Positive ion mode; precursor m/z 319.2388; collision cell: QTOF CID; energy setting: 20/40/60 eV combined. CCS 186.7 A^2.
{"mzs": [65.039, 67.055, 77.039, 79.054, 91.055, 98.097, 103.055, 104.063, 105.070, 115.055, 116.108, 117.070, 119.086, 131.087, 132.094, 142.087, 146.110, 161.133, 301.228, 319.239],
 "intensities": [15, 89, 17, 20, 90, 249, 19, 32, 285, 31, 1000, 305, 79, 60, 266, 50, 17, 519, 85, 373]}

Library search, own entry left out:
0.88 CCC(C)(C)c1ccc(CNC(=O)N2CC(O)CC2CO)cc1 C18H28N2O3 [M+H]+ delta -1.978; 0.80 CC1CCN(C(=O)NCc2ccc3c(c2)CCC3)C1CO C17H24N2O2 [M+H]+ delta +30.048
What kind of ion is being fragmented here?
[M+H]+
Which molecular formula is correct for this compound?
C19H30N2O2
Which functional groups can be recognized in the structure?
alcohol; urea; benzene ring
Best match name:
3-[(3-hydroxycyclobutyl)methyl]-3-methyl-1-{[4-(2-methylbutan-2-yl)phenyl]methyl}urea
Proposed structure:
CCC(C)(C)c1ccc(CNC(=O)N(C)CC2CC(O)C2)cc1
